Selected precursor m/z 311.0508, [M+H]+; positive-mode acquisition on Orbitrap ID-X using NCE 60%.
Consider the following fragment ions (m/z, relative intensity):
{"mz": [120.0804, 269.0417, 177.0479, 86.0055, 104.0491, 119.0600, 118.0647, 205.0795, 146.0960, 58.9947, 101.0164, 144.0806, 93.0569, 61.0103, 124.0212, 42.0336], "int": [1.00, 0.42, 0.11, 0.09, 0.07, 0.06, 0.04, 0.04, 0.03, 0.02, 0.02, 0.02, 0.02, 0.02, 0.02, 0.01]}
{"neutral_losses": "C2H2O (ketene) to 269.0417", "formula": "C13H14N2O3S2", "smiles": "CC(=O)N=C1SC2CS(=O)(=O)CC2N1c1ccccc1"}
